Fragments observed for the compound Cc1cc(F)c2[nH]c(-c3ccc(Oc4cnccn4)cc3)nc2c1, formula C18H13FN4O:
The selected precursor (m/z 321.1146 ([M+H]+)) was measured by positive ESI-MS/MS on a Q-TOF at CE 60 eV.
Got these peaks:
(77.039, 58) (97.045, 77) (124.056, 52) (225.083, 100) (226.090, 53)
(250.078, 31) (251.085, 39) (252.093, 31)
Ion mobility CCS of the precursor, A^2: 179.8
